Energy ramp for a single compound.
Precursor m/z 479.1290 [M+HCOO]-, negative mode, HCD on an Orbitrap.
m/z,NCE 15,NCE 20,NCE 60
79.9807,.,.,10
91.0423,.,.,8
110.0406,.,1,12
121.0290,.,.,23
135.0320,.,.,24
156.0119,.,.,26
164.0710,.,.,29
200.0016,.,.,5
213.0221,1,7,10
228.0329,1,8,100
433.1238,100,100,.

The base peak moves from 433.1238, C21H22FN2O5S-, at the lowest energy to 228.0329, C9H10NO4S-, at the highest.
Label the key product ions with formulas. 433.1238 C21H22FN2O5S-, 228.0329 C9H10NO4S-, 213.0221 C9H9O4S-, 156.0119 C6H6NO2S-, 121.0290 C7H5O2-, 110.0406 C6H5FN-. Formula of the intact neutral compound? C21H23FN2O5S. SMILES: CCOC(=O)c1cccc(S(=O)(=O)N2CCC(C(=O)Nc3ccc(F)cc3)CC2)c1.
